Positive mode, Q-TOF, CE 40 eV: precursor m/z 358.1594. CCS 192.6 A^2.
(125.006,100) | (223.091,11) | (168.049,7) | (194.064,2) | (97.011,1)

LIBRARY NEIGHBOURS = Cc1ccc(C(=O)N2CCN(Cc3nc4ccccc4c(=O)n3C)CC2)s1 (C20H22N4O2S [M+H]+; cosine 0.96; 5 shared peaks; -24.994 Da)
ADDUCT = [M+H]+
FORMULA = C19H23N3O2S
GROUPS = amide; tertiary amine; benzene ring; piperazine; thiophene
SMILES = c1ccccc1N(C)C(=O)CN1CCN(C(=O)c2ccc(C)s2)CC1
